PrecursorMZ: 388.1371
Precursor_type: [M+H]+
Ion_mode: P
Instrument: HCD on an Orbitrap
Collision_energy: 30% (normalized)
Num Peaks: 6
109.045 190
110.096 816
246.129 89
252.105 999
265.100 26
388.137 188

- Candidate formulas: C11H20F3N7O3S (-0.6 ppm), C16H23ClFN5OS (+0.6 ppm), C21H22FNO3S (-1.6 ppm), C13H21ClF3N5O3 (+3.4 ppm), C19H21F4NOS (+4.7 ppm); 54 CHNOPSFCl formulas within 5 ppm
- Formula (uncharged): C21H22FNO3S
- Telltale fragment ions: 109.045 = fluorobenzyl
- Equivalents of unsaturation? 11
- SMILES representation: O=C(Cc1ccc(F)cc1)N1C2CCC1CC(S(=O)(=O)c1ccccc1)C2
